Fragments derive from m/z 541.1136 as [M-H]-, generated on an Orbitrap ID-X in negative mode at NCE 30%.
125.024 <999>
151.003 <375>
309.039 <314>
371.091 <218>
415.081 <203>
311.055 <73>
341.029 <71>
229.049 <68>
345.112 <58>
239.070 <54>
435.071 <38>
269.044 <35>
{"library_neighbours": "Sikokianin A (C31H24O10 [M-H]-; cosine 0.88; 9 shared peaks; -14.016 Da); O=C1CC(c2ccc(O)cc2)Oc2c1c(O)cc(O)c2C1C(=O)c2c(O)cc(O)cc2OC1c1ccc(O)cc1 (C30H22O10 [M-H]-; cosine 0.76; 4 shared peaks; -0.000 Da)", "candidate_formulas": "C30H22O10 (-0.8 ppm), C25H26Cl2F6O2 (-1.0 ppm), C16H24F5N4O9P (+1.4 ppm), C15H24ClFN10O7S (-2.6 ppm), C20H31O13PS (-2.6 ppm); 350 CHNOPSFCl formulas within 5 ppm", "formula": "C30H22O10", "np_class": "Shikimates and Phenylpropanoids; Flavonoids; Flavanones", "smiles": "O=C1c2c(O)cc(O)cc2OC(c2ccc(O)cc2)C1C1C(=O)c2c(O)cc(O)cc2OC1c1ccc(O)cc1"}
